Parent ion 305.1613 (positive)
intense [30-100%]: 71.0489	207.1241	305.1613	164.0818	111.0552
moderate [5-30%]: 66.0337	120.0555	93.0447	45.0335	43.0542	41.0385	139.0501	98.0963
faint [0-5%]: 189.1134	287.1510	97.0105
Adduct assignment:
[M+H]+
Computed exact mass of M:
304.1535
Formulas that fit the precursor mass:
C7H22ClFN8O2 (+0.6 ppm), C10H23F3N4OS (-1.5 ppm), C15H20N4O3 (+1.6 ppm), C12H21FN4O4 (-2.2 ppm); 12 CHNOPSFCl formulas within 5 ppm
Formula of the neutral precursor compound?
C15H20N4O3
Major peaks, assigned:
207.1241 C10H15N4O+; 164.0818 C8H10N3O+; 71.0489 C4H7O+
Inferred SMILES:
Cc1cncc(C(=O)N2CCN(C(=O)C3CCCO3)CC2)n1
Which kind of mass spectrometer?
Orbitrap ID-X, MSn scans merged into one pseudo-MS2
Energy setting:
stepped or merged NCE 20/30/40/60
